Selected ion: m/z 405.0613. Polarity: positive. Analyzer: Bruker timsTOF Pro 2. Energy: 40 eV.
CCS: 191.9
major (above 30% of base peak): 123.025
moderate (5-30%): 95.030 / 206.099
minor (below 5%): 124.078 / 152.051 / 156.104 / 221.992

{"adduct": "[M+H]+", "formula": "C19H18BrFN2O2", "smiles": "O=C(Nc1ccc(Br)cc1)C1CCN(C(=O)c2ccc(F)cc2)CC1"}
